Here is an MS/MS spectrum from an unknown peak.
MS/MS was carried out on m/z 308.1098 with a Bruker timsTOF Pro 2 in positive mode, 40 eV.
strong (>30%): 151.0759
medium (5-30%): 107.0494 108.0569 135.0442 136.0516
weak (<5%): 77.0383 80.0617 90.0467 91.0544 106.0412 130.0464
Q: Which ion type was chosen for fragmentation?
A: [M+H]+
Q: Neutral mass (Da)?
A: 307.1020
Q: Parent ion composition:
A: C16H16F2NO3+
Q: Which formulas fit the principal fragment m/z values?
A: 151.0759 C9H11O2+, 108.0569 C7H8O+, 107.0494 C7H7O+
Q: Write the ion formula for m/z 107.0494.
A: C7H7O+
Q: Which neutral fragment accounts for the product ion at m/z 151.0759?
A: C7H5F2NO
Q: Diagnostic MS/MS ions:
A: 107.0494 = hydroxybenzyl, 91.0544 = benzyl/tropylium
Q: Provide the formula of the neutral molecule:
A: C16H15F2NO3
Q: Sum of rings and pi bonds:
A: 9
Q: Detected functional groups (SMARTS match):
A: amide; methoxy; benzene ring; aryl fluoride
Q: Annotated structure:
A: COc1ccc(CC(=O)Nc2ccc(F)cc2F)cc1OC
Q: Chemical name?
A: N-(2,4-difluorophenyl)-2-(3,4-dimethoxyphenyl)acetamide
